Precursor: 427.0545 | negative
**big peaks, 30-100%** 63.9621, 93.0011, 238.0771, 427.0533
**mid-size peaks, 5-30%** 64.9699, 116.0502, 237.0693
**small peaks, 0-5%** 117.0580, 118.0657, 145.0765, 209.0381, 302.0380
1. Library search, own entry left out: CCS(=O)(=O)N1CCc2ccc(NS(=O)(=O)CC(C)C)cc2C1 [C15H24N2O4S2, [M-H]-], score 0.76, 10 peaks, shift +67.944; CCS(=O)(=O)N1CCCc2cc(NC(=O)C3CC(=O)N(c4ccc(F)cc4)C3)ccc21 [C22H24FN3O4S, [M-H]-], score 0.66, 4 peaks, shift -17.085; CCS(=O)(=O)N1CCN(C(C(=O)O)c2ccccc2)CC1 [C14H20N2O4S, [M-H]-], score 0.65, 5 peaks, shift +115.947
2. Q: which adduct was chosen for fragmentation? [M-H]-
3. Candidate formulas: C14H21Cl2F3O7 (+0.3 ppm), C12H13F4N6O5P (-0.8 ppm), C22H15F2O5P (-1.7 ppm), C14H17ClF3N4O4P (-2.4 ppm), C18H21ClN2O4S2 (-3.2 ppm); 165 CHNOPSFCl formulas within 5 ppm
4. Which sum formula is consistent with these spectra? C18H21ClN2O4S2
5. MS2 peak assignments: 116.0502 C8H6N-, 93.0011 C2H5O2S-, 63.9621 O2S-
6. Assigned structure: c1cc(CS(=O)(=O)Nc2ccc3c(c2)CN(S(=O)(=O)CC)CC3)ccc1Cl
7. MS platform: Orbitrap ID-X, MSn scans merged into one pseudo-MS2
8. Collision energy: merged NCE 20/40/45/60
